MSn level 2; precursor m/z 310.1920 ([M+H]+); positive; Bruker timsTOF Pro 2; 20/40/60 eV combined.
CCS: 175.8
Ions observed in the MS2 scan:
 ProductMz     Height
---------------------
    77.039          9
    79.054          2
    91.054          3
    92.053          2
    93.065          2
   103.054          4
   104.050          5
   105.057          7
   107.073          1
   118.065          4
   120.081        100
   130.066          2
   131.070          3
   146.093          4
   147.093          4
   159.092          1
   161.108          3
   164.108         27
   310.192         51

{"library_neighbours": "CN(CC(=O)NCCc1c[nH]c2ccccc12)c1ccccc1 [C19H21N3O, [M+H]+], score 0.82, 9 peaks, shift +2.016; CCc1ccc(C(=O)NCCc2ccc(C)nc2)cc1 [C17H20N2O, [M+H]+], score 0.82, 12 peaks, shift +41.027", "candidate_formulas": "C11H25ClFN7 (+1.0 ppm), C19H23N3O (+2.0 ppm), C9H21F2N9O (+3.3 ppm), C15H29ClFNO2 (-7.6 ppm), C12H28N3O4P (+9.6 ppm); 16 CHNOPSFCl formulas within 10 ppm", "formula": "C19H23N3O", "diagnostic_ions": "77.039 = phenyl", "groups": "alcohol, aniline nitrogen, benzene ring, imidazole", "smiles": "Cc1cc2ncn(CC(O)CN(C)c3ccccc3)c2cc1C"}
